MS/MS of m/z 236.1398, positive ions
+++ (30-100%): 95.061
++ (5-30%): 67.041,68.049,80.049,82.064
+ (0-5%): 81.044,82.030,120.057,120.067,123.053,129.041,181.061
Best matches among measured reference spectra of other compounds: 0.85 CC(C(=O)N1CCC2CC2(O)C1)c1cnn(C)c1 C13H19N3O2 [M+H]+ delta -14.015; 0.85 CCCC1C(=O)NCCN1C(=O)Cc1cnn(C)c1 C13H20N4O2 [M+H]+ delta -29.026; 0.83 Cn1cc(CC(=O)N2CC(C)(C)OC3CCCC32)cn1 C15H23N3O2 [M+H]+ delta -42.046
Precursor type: [M+H-CH3OH]+
Determine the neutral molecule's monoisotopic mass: 267.1583
Which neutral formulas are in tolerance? C13H21N3O3 (+1.7 ppm), C10H22FN3O4 (-2.6 ppm), C8H22ClN7O (+4.9 ppm), C11H18FN7 (-7.6 ppm); 10 CHNOPSFCl formulas within 10 ppm
Determine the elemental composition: C13H21N3O3
Elemental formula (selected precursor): C12H18N3O2+
Putative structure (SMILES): COCC1CC(OC)CN1C(=O)Cc1ccn(C)n1
Which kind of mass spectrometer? Bruker timsTOF Pro 2
Energy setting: 60 eV
Collision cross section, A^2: 148.4
